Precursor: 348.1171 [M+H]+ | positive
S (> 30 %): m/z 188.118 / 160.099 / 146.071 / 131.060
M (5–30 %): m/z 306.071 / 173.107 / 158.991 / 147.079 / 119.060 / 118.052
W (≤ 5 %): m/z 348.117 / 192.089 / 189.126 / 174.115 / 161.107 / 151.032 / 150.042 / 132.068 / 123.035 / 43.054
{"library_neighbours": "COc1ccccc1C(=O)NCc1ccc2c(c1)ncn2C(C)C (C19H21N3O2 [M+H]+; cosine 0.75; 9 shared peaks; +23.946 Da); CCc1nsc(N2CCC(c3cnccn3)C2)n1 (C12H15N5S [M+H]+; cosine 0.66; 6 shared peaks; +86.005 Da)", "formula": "C17H18FN3O2S", "precursor_ion": "C17H19FN3O2S+", "fragments": "188.118 C11H14N3+; 173.107 C11H13N2+; 160.099 C10H12N2+; 147.079 C8H9N3+; 146.071 C8H8N3+; 131.060 C8H7N2+; 119.060 C7H7N2+; 118.052 C7H6N2+", "rdbe": "10", "name": "4-FLUORO-N-[(1-PROPYL-1H-1,3-BENZODIAZOL-5-YL)METHYL]BENZENE-1-SULFONAMIDE", "smiles": "CCCn1cnc2cc(CNS(=O)(=O)c3ccc(F)cc3)ccc21", "instrument": "Orbitrap ID-X", "collision_energy": "NCE 60"}
